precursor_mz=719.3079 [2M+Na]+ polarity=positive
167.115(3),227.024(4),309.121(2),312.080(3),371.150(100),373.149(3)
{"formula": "C17H21FN4O3", "precursor_ion": "C34H42F2N8NaO6+", "name": "2-{N-ethyl-1-[1-(2-fluorophenyl)-4-hydroxy-1H-pyrazol-3-yl]formamido}-N-(propan-2-yl)acetamide", "smiles": "CCN(CC(=O)NC(C)C)C(=O)c1nn(-c2ccccc2F)cc1O", "instrument": "Bruker timsTOF Pro 2", "collision_energy": "stepped 20/40/60 eV", "ccs": "258.9"}
